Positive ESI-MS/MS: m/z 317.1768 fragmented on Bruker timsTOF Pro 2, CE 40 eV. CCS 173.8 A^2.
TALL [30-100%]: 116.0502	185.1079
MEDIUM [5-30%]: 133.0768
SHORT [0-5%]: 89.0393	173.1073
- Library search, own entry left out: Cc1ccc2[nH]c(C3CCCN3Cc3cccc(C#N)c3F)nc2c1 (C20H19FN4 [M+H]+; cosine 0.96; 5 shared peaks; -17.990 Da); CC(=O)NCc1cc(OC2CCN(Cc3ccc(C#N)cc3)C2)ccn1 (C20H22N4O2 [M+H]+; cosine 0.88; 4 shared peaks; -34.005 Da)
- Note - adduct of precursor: [M+H]+
- Neutral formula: C20H20N4
- Substructures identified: tertiary amine; nitrile; benzene ring; pyrrolidine; imidazole
- Output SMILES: Cc1ccc2[nH]c(C3CCCN3Cc3ccc(C#N)cc3)nc2c1
